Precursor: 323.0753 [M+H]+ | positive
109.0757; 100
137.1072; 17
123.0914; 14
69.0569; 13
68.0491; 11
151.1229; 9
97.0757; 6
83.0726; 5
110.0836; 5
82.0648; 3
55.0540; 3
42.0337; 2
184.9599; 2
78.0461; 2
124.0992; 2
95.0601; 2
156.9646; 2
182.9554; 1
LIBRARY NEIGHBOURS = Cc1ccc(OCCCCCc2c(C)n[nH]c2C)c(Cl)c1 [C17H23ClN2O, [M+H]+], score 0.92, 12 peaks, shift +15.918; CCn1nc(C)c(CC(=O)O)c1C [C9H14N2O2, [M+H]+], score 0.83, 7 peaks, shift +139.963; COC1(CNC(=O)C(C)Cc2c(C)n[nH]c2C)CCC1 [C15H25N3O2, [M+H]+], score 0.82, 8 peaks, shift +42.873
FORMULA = C15H19BrN2O
FRAGMENTS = 151.1229 C9H15N2+, 137.1072 C8H13N2+, 123.0914 C7H11N2+, 110.0836 C6H10N2+, 109.0757 C6H9N2+, 97.0757 C5H9N2+
SMILES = Cc1n[nH]c(C)c1CCCCOc1ccc(Br)cc1
INSTRUMENT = Orbitrap ID-X
COLLISION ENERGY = NCE 60
